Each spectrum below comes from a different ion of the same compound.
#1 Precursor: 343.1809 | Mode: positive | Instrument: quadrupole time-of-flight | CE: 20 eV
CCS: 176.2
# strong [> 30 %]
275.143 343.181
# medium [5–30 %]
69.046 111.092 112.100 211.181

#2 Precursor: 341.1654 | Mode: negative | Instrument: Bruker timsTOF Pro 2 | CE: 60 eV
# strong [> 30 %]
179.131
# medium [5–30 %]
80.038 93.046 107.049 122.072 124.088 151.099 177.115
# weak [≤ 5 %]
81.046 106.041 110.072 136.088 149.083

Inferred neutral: 342.1736 from 343.1809 as [M+H]+, 342.1727 from 341.1654 as [M-H]-
Q: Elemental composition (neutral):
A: C15H26N4O3S
Q: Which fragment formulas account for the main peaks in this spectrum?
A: from the [M-H]- precursor, 179.131 C9H15N4-; 151.099 C7H11N4-; 124.088 C6H10N3-; 122.072 C6H8N3-; 93.046 C5H5N2-
Q: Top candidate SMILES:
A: CCN1CCN(S(=O)(=O)CC2CCCCO2)CC1c1ncc[nH]1
Q: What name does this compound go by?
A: 1-ethyl-2-(1H-imidazol-2-yl)-4-[(oxan-2-yl)methanesulfonyl]piperazine
